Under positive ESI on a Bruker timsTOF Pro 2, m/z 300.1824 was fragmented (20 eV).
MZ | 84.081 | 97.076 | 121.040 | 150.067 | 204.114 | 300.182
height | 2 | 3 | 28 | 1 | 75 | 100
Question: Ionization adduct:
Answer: [M+H]+
Question: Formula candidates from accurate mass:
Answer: C16H21N5O (+1.7 ppm), C8H25N7O3S (+3.9 ppm), C12H27ClFN3O2 (-8.2 ppm), C13H25N5OS (-9.6 ppm); 17 CHNOPSFCl formulas within 10 ppm
Question: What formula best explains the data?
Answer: C16H21N5O
Question: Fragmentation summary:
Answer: 204.114 C11H14N3O+; 121.040 C6H5N2O+
Question: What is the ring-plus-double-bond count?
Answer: 9
Question: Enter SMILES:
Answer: CCc1nccn1C1CCCN(C(=O)c2cncnc2C)C1
